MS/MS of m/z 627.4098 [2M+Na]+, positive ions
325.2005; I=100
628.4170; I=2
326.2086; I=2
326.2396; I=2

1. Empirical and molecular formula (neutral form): C17H26N4O
2. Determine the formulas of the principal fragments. 325.2005 C17H26N4NaO+
3. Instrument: Bruker timsTOF Pro 2
4. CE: stepped 20/40/60 eV
5. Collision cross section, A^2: 256.0
